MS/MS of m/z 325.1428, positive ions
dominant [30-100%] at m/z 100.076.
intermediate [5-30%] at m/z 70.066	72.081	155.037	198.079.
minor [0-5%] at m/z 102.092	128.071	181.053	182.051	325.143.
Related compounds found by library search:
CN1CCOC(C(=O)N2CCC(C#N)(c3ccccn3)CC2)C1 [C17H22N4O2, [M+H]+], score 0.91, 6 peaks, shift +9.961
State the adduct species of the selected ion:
[M+H]+
Exact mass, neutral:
324.1353
Formula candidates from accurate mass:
C15H21ClN4O2 (+0.7 ppm), C18H22F2OS (-1.3 ppm), C13H17FN6O3 (+2.8 ppm), C9H21F4N4O2P (+5.2 ppm), C21H18F2O (+9.1 ppm); 51 CHNOPSFCl formulas within 10 ppm
Based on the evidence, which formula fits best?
C15H21ClN4O2
Assigned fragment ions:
198.079 C9H13ClN3+; 155.037 C7H8ClN2+; 100.076 C5H10NO+; 72.081 C4H10N+; 70.066 C4H8N+
Neutral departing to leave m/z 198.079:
C6H9NO2
Structurally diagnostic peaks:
100.076 = methylene-morpholinium
Which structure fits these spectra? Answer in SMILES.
CN1CCOC(C(=O)N2CCN(c3cc(Cl)ccn3)CC2)C1
Instrument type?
Bruker timsTOF Pro 2
CE:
40 eV
CCS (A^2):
179.0
